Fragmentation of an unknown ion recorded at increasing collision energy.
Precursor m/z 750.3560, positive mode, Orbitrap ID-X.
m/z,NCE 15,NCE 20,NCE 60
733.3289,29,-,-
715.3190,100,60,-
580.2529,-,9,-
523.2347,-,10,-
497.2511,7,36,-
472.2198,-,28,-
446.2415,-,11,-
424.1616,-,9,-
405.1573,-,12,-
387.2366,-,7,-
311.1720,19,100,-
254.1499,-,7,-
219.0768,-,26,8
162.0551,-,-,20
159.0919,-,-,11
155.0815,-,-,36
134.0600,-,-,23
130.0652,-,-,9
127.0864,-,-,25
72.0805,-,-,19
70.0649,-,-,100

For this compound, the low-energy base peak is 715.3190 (C36H43N8O8+) and the high-energy base peak is 70.0649 (C4H8N+).
{"adduct": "[M+NH4]+", "fragments": "733.3289 C36H45N8O9+; 715.3190 C36H43N8O8+; 159.0919 C10H11N2+; 72.0805 C4H10N+; 70.0649 C4H8N+", "formula": "C36H44N8O9", "smiles": "CC(C)C1NC(=O)CNC(=O)C2CCCN2C(=O)C(Cc2c[nH]c3ccccc23)NC(=O)CNC(=O)C(C(O)c2ccc(O)cc2)NC(=O)CNC1=O"}
